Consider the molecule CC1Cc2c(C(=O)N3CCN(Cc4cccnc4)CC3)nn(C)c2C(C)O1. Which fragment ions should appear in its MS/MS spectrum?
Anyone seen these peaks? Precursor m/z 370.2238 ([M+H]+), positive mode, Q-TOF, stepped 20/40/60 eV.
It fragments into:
[m/z 92.049 (40) / m/z 94.065 (262) / m/z 149.071 (821) / m/z 193.098 (1000) / m/z 236.140 (52) / m/z 277.166 (391) / m/z 327.181 (46) / m/z 370.224 (532)]
Ion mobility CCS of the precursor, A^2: 191.6
